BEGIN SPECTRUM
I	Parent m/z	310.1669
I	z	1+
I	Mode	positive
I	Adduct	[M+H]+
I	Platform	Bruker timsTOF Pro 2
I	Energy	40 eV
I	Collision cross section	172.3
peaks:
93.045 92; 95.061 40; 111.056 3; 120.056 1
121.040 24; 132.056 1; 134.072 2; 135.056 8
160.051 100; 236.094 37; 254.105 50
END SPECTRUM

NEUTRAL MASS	309.1590
PRECURSOR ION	C17H20N5O+
FRAGMENTS	254.105 C13H12N5O+; 160.051 C8H6N3O+; 93.045 C5H5N2+
NEUTRAL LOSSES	C4H8 (butene) to 254.105
FORMULA	C17H19N5O
RDBE	11
GROUPS	amide; benzene ring; imidazole
SMILES	Cc1cnc(C(=O)Nc2nc3ccccc3n2C(C)(C)C)cn1
